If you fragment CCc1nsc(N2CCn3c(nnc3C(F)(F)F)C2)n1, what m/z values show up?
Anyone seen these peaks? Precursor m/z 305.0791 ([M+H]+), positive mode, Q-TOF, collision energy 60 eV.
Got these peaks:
MZ | Rel. Int.
---: | ---:
68.9946 | 21
69.0451 | 19
86.0062 | 48
88.0218 | 39
96.0060 | 34
101.0171 | 26
118.0214 | 100
138.0280 | 44
140.0283 | 29
144.0370 | 20
150.0273 | 40
191.0551 | 31
CCS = 161.9
